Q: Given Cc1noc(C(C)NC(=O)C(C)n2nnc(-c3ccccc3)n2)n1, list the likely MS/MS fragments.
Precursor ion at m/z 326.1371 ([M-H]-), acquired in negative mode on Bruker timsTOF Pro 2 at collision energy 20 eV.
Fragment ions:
145.0521 : 100 [C7H5N4-]
111.0201 : 37
117.0463 : 26
326.1372 : 15 [C15H16N7O2-]
112.0276 : 11
139.0512 : 5 [C6H7N2O2-]
173.0824 : 3 [C9H9N4-]
CCS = 184.0
